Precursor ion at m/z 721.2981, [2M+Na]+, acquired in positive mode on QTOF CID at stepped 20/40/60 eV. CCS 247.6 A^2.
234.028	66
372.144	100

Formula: C19H19N5O2
Fragments: 372.144 C19H19N5NaO2+, 234.028 C11H5N3NaO2+
Groups: amide; nitrile; benzene ring; pyrazole; pyrimidine
Smiles: CC(C1CC1)N(CCC#N)C(=O)c1c[nH]n2c1nc(=O)c1ccccc12
